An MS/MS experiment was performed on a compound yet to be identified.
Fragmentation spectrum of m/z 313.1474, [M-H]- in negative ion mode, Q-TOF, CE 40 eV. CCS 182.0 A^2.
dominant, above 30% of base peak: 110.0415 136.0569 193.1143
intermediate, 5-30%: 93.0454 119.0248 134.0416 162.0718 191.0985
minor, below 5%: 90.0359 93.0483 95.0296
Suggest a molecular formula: C17H19FN4O. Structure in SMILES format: O=C(Nc1ccncc1)N1CCC(Nc2ccc(F)cc2)CC1.
